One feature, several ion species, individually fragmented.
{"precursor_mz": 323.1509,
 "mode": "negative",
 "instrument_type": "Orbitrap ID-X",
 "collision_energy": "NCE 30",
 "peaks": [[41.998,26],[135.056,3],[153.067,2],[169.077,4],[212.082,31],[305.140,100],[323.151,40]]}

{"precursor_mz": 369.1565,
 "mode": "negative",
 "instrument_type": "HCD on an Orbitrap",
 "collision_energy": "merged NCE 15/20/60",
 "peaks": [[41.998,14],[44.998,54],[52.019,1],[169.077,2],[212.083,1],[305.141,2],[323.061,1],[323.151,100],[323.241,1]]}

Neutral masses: 324.1582 from 323.1509 as [M-H]-; 324.1583 from 369.1565 as [M+HCOO]-.
1. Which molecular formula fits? C18H20N4O2
2. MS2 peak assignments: from the [M+HCOO]- precursor, 323.151 C18H19N4O2-, 41.998 CNO-
3. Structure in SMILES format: Cc1ccc(-c2ccc(C(=O)NC3CCC(C(N)=O)C3)cc2)nn1
